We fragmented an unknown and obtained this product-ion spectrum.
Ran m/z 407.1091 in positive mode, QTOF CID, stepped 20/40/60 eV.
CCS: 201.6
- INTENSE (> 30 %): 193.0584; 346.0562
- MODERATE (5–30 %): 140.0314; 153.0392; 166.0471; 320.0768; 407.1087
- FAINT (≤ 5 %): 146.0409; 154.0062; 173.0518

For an [M+H]+ ion, the uncharged species has mass 407.1091 - 1.0073 = 406.1018 Da.
Of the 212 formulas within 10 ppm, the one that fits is C19H17ClF2N4O2 (+2.5 ppm, RDBE 12).
Candidate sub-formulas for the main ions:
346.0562 C17H11ClF2N3O+, loss of C2H7NO
320.0768 C16H13ClF2N3+, loss of C3H5NO2
The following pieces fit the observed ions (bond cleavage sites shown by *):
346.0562 *C(=O)c1ccc(NCc2ccn(-c3ccc(F)cc3F)n2)cc1Cl
320.0768 *c1ccc(NCc2ccn(-c3ccc(F)cc3F)n2)cc1Cl
The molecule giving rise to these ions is C(Nc1ccc(C(=O)NCCO)c(Cl)c1)c1ccn(-c2ccc(F)cc2F)n1 (C19H17ClF2N4O2).
